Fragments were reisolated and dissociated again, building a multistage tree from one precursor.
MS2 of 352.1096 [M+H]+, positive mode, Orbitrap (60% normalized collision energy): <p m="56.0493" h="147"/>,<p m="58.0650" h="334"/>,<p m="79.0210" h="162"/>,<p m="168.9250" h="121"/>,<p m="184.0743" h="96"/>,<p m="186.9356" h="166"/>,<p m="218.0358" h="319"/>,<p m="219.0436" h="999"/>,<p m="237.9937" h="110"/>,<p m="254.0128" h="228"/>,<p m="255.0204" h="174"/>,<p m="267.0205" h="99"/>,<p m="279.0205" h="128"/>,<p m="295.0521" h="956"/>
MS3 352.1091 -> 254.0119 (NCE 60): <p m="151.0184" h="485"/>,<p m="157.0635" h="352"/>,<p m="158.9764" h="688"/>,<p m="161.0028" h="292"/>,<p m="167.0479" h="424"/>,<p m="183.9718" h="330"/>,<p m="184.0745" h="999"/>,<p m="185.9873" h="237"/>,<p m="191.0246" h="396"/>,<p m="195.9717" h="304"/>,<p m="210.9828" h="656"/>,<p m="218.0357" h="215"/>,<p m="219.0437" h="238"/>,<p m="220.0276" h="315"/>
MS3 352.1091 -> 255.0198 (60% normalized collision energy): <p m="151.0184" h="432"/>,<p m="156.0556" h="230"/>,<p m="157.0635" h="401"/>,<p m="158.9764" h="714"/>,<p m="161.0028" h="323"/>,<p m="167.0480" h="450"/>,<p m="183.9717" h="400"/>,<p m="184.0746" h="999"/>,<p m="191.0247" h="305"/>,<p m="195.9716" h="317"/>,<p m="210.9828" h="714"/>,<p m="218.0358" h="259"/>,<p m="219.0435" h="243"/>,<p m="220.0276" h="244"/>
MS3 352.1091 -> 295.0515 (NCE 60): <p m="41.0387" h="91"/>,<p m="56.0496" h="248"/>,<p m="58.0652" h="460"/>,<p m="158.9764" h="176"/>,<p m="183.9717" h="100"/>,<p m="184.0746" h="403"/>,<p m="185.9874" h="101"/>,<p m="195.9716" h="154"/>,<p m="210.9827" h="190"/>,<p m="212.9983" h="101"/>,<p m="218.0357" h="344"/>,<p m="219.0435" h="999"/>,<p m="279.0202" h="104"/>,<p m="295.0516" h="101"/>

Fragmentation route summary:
C16H20Cl2N5+ -(C6H12N)-> C10H8Cl2N4+
C16H20Cl2N5+ -(C6H11N)-> C10H9Cl2N4+
C16H20Cl2N5+ -(C3H7N)-> C13H13Cl2N4+
{"formula": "C16H19Cl2N5", "class": "Pyrimidines and pyrimidine derivatives", "smiles": "CC1CN(c2ncc(-c3cccc(Cl)c3Cl)c(N)n2)CC(C)N1"}
